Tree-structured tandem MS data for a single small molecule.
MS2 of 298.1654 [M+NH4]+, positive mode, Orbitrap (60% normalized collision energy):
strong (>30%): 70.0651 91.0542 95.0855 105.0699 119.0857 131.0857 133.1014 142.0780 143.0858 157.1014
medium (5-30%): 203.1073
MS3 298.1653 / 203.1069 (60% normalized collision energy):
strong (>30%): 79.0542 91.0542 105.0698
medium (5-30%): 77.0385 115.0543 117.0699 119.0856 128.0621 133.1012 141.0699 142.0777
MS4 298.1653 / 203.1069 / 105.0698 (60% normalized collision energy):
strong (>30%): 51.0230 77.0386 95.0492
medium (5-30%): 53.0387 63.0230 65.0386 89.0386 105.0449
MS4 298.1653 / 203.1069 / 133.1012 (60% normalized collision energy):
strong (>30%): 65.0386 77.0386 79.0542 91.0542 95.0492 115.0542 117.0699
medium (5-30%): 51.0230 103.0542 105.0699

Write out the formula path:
C15H24NO5+, minus C2H9NO3 gives C13H15O2+, minus C5H6O2 gives C8H9+
C15H24NO5+, minus C2H9NO3 gives C13H15O2+, minus C3H2O2 gives C10H13+
Formula	C15H20O5
Class	Terpene lactones
Np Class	Terpenoids / Sesquiterpenoids / Guaiane sesquiterpenoids
Smiles	C=C1C(=O)OC2C1CCC(C)C1(CCC(=O)O1)C2(C)O
Reported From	Ambrosia tenuifolia, Ambrosia confertiflora and others
